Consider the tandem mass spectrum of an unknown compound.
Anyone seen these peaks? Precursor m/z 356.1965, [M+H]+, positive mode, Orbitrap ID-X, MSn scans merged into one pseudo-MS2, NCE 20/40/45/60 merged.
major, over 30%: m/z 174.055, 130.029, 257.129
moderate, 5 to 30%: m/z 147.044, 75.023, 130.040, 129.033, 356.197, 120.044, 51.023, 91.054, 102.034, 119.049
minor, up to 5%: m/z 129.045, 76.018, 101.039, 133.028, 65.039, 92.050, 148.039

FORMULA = C20H25N3O3
SMILES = O=C1c2ccccc2C(=O)N1CCN1CCCC(N2CCCCC2=O)C1
NAME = 2-(2-{2-oxo-[1,3'-bipiperidin]-1'-yl}ethyl)-2,3-dihydro-1H-isoindole-1,3-dione
